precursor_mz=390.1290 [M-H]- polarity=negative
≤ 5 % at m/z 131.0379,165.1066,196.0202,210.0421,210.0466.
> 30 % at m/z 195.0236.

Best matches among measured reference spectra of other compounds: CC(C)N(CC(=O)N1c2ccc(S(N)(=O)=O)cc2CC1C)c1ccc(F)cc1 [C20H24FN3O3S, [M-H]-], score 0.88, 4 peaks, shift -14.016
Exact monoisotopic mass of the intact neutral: 391.1366
Provide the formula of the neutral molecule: C19H22FN3O3S
Structure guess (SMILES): CCN(CC(=O)N1c2ccc(S(N)(=O)=O)cc2CC1C)c1ccc(F)cc1
Which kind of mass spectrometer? Bruker timsTOF Pro 2
Energy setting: 60 eV
CCS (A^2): 197.1
